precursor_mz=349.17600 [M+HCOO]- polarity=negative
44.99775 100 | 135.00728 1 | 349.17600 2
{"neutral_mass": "304.1787", "formula": "C17H24N2O3", "rdbe": "7", "smiles": "COc1ccc(CNC(=O)NC2CCC23CCOCC3)cc1", "instrument": "Orbitrap ID-X", "collision_energy": "stepped or merged NCE 15/20/60"}
